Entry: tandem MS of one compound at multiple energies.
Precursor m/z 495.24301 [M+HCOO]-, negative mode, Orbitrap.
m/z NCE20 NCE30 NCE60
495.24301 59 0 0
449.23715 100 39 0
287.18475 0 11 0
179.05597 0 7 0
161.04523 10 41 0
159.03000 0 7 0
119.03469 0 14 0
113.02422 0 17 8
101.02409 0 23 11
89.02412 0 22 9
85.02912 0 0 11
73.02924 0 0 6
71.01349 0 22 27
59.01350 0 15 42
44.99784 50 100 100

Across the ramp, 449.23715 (C21H37O10-) is the base peak at the low end and 44.99784 (CHO2-) at the high end.
FORMULA: C21H38O10
CLASS: Terpene glycosides
NAME: Atractyloside B
SMILES: C(C)(C)(OC1OC(CO)C(O)C(O)C1O)C1CCC(O)(CO)C2CC(O)C(C)(O)C2C1
